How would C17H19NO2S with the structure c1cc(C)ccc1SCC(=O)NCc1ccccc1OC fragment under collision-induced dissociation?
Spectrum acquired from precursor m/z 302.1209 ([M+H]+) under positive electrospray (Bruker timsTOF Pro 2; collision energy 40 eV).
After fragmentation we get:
m/z 91.0542 : 100, 121.0650 : 42, 93.0700 : 11, 137.0424 : 4, 149.0423 : 4, 77.0388 : 2.
Ion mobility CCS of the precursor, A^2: 167.5
